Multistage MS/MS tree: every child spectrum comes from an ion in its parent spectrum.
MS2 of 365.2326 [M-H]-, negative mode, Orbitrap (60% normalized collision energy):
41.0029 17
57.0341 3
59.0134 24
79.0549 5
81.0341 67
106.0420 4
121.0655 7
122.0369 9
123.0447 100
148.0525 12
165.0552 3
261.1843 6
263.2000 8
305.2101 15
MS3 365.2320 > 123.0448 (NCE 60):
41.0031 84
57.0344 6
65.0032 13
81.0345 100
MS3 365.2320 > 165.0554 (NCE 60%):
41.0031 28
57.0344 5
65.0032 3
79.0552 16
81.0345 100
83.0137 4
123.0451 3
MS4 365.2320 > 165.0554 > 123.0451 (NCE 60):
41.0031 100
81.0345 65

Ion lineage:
C21H33O5- -(C14H26O3)-> C7H7O2-
C21H33O5- -(C12H24O2)-> C9H9O3- -(C2H2O)-> C7H7O2-
- Provide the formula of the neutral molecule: C21H34O5
- What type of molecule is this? Lipids and lipid-like molecules > Fatty Acyls > Fatty alcohols
- Structure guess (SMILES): O(C(C)=O)C(CCCCCCCCCC(C)O)Cc1cc(O)cc(O)c1
